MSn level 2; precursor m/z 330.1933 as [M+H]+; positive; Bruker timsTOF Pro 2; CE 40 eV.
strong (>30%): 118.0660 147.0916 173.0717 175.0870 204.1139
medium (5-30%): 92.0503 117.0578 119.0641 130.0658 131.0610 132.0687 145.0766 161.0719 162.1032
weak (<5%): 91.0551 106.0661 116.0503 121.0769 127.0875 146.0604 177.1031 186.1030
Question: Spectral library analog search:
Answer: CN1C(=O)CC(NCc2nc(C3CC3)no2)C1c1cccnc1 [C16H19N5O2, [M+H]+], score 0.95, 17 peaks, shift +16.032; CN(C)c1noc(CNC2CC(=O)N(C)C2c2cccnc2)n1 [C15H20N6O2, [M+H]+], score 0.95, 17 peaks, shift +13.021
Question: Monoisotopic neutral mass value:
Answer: 329.1852
Question: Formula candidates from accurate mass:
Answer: C17H23N5O2 (+2.6 ppm), C11H25F2N5O4 (-4.4 ppm), C9H27N7O4S (+4.6 ppm), C16H27NO6 (+6.6 ppm), C14H24F5N3 (-9.2 ppm); 26 CHNOPSFCl formulas within 10 ppm
Question: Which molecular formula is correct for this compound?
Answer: C17H23N5O2
Question: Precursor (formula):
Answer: C17H24N5O2+
Question: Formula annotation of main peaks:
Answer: 204.1139 C11H14N3O+; 175.0870 C10H11N2O+; 147.0916 C9H11N2+
Question: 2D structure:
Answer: c1(C(C)(C)C)noc(CNC2CC(=O)N(C)C2c2cccnc2)n1
Question: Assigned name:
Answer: (4R,5S)-4-{[(3-tert-butyl-1,2,4-oxadiazol-5-yl)methyl]amino}-1-methyl-5-(pyridin-3-yl)pyrrolidin-2-one
